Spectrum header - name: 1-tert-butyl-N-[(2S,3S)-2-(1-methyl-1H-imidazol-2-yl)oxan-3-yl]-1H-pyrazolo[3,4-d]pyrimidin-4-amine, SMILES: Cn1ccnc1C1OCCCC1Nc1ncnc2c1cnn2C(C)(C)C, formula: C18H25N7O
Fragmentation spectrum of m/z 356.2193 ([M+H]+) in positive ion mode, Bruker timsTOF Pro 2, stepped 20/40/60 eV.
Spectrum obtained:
83.060 10
95.061 7
96.068 5
109.040 3
123.056 2
136.062 4
137.071 74
165.103 100
300.157 5
356.220 58
